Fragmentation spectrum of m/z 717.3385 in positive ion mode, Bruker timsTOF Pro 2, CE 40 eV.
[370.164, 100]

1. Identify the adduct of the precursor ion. [2M+Na]+
2. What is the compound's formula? C20H21N5O
